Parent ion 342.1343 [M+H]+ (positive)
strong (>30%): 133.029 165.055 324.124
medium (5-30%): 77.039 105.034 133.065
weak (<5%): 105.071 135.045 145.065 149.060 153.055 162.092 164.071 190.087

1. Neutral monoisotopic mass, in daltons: 341.1263
2. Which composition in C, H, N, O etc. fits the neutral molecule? C19H19NO5
3. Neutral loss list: H2O (water) to 324.124
4. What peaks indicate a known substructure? 105.034 = benzoyl, 77.039 = phenyl
5. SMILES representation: COc1ccc(CNC(=O)C2CCOc3ccccc32)cc1C(=O)O
6. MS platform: Bruker timsTOF Pro 2
7. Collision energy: stepped 20/40/60 eV
8. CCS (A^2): 180.9
